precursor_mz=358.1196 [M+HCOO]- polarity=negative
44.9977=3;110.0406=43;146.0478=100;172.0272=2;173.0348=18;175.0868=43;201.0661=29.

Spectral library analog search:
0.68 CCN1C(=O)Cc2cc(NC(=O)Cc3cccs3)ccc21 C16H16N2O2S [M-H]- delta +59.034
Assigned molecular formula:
C17H16FN3O2
Determine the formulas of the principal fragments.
201.0661 C11H9N2O2-; 175.0868 C10H11N2O-; 173.0348 C9H5N2O2-; 146.0478 C8H6N2O-; 110.0406 C6H5FN-
What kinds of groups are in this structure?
lactam; urea; benzene ring; aryl fluoride
Suggested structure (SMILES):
C1C(=O)N(CC)c2ccc(NC(=O)Nc3ccc(F)cc3)cc21
Instrument:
Orbitrap ID-X
CE:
NCE 60%
